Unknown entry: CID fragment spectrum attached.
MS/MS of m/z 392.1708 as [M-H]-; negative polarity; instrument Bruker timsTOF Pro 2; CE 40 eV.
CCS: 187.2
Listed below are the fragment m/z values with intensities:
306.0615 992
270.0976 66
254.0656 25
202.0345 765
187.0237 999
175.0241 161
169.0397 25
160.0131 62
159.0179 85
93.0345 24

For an [M-H]- ion, the uncharged species has mass 392.1708 + 1.0073 = 393.1781 Da.
Formula: C19H22F3N5O, +1.1 ppm, RDBE 10 (one of 78 candidates at 10 ppm).
Observed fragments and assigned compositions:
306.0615 C13H7F3N5O-, loss of C6H14
270.0976 C11H11F3N5-, loss of C8H10O
202.0345 C6H3F3N5-, loss of C13H18O
187.0237 C6H2F3N4-, loss of C13H19NO
Bond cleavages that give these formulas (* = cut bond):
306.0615 *Oc1ccccc1C(*)Nc1ccc2nnc(C(F)(F)F)n2n1
270.0976 *C(CC(C)C)Nc1ccc2nnc(C(F)(F)F)n2n1
202.0345 *Nc1ccc2nnc(C(F)(F)F)n2n1
187.0237 *c1ccc2nnc(C(F)(F)F)n2n1
With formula C19H22F3N5O, the structure that explains the spectrum is CCOc1ccccc1C(CC(C)C)Nc1ccc2nnc(C(F)(F)F)n2n1.
